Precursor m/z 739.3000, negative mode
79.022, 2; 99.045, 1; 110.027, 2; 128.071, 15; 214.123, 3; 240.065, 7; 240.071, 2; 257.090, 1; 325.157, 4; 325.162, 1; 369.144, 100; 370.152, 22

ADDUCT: [2M-H]-
FORMULA: C20H22N2O5
FRAGMENTS: 369.144 C20H21N2O5-, 325.157 C19H21N2O3-, 240.065 C14H10NO3-, 128.071 C6H10NO2-
GROUPS: carboxylic acid, amide, benzene ring, piperidine, furan
SMILES: O=C(NC(Cc1ccccc1)C(=O)N1CCCC(C(=O)O)C1)c1ccco1
INSTRUMENT: Bruker timsTOF Pro 2
COLLISION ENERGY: stepped 20/40/60 eV
CCS: 264.2
